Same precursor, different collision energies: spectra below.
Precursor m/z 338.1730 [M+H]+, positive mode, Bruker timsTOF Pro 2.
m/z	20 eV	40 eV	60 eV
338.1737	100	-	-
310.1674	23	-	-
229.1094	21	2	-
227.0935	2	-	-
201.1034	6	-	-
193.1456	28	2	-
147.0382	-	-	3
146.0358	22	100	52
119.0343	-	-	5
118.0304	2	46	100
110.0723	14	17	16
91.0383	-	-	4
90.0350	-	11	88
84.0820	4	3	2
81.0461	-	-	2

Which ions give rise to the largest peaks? 229.1094 C12H13N4O+, 193.1456 C10H17N4+, 146.0358 C7H4N3O+, 110.0723 C5H8N3+, 90.0350 C6H4N+
Determine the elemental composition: C17H19N7O
Give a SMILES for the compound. O=C(c1ccc2[nH]nnc2c1)N1CCC(N(C)c2cccnn2)CC1
Identified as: N-[1-(1H-1,2,3-benzotriazole-5-carbonyl)piperidin-4-yl]-N-methylpyridazin-3-amine
